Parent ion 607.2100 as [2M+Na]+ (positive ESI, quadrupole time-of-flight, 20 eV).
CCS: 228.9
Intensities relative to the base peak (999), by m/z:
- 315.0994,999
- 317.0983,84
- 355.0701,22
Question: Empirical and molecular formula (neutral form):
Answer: C11H20N2O5S
Question: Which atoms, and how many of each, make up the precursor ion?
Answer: C22H40N4NaO10S2+
